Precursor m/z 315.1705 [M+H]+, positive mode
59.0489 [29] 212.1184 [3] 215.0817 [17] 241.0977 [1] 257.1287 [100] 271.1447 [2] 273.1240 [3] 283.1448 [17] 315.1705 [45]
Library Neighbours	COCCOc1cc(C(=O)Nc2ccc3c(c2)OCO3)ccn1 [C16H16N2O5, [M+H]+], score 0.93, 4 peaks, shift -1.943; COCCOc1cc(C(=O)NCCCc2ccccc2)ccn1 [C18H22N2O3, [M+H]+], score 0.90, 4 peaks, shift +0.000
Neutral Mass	314.1630
Formula	C18H22N2O3
Groups	amide; methoxy; benzene ring; pyridine
Smiles	c1ccc(C(C)C)c(NC(=O)c2ccnc(OCCOC)c2)c1
Instrument	Orbitrap ID-X
Collision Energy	NCE 20%
